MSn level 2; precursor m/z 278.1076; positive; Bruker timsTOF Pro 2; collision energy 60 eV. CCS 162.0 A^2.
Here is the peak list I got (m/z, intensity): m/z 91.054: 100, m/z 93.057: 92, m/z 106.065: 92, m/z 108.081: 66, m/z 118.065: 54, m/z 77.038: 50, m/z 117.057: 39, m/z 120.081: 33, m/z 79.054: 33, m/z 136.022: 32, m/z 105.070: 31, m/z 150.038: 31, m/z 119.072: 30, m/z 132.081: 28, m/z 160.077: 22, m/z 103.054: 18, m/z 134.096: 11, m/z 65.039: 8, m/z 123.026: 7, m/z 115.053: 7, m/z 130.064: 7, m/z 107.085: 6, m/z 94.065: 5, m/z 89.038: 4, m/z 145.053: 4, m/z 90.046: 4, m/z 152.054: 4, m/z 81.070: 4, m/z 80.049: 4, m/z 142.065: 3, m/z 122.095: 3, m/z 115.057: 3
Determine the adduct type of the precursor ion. [M+H]+. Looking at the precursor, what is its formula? C12H16N5OS+. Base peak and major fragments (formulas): 120.081 C8H10N+; 118.065 C8H8N+; 117.057 C8H7N+; 108.081 C7H10N+; 106.065 C7H8N+; 105.070 C8H9+; 91.054 C7H7+; 77.038 C6H5+. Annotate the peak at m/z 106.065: C7H8N+. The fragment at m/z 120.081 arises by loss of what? C4H6N4OS. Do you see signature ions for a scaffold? 77.038 = phenyl. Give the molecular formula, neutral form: C12H15N5OS. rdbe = 8. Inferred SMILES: Cc1cccc(NC(=O)CSc2nnnn2C)c1C. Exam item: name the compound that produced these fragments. N-(2,3-dimethylphenyl)-2-[(1-methyl-1H-1,2,3,4-tetrazol-5-yl)sulfanyl]acetamide.
